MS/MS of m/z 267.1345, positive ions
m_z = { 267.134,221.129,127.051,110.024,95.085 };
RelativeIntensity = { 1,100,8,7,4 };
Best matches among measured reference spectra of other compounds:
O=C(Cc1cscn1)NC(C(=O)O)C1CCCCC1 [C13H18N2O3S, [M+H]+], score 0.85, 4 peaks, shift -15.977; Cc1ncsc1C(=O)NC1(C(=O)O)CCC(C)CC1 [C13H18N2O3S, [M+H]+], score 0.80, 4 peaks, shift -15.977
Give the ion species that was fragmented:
[M+H]+
Calc. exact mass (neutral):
266.1267
Candidate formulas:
C13H18N2O4 (+2.1 ppm), C11H15FN6O (-7.2 ppm), C14H19FN2S (+7.2 ppm), C13H18F4O (-8.1 ppm); 17 CHNOPSFCl formulas within 10 ppm
Which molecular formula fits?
C13H18N2O4
Which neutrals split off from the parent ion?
CH2O2 (formic acid (or H2O + CO)) to 221.129
What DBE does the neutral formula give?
6
Q: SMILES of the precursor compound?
c1(C(=O)NC2(C(=O)O)CCC(C)CC2)ncoc1C
Which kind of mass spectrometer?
Bruker timsTOF Pro 2
Which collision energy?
20 eV
Collision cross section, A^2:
156.3
